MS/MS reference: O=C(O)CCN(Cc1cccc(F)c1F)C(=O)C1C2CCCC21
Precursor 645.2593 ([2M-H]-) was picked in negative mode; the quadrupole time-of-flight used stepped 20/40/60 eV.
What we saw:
{"peak_list": [[322.126, 1000, "C17H18F2NO3-"], [250.105, 307, "C14H14F2NO-"], [120.026, 200, "C7H3FN-"], [230.098, 21]]}
Ion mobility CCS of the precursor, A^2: 245.7
